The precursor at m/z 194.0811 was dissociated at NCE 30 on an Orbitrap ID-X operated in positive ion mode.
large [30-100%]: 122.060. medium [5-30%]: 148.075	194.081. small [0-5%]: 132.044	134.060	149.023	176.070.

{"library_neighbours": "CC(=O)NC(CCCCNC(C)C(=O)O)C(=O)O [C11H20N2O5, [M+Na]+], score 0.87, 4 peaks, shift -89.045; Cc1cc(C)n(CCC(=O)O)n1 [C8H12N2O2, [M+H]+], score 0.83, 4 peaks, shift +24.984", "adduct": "[M+H]+", "neutral_mass": "193.0739", "candidate_formulas": "C10H11NO3 (-0.4 ppm), C8H13F2NS (+0.8 ppm), C5H12ClN5O (+4.1 ppm)", "formula": "C10H11NO3", "fragments": "176.070 C10H10NO2+; 148.075 C9H10NO+; 122.060 C7H8NO+", "neutral_losses": "H2O (water) to 176.070, CH2O2 (formic acid (or H2O + CO)) to 148.075", "groups": "carboxylic acid; alcohol; pyridine", "smiles": "O=C(O)C1CC(O)(c2cccnc2)C1"}
